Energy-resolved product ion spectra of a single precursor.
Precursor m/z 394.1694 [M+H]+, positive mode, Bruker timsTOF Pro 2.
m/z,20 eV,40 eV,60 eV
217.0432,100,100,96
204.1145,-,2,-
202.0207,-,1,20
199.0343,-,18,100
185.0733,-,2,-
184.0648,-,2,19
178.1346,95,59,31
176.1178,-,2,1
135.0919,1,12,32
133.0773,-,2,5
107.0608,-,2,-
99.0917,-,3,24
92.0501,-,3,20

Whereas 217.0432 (C11H9N2OS+) is the most intense fragment under gentle conditions, 199.0343 (C11H7N2S+) prevails under harsh ones.
Determine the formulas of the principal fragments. 217.0432 C11H9N2OS+, 199.0343 C11H7N2S+, 178.1346 C10H16N3+, 135.0919 C8H11N2+, 99.0917 C5H11N2+, 92.0501 C6H6N+. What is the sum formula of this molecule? C21H23N5OS. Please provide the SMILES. N(C(=O)N1CCN(Cc2ccccn2)CC1)c1cccnc1-c1ccc(C)s1.
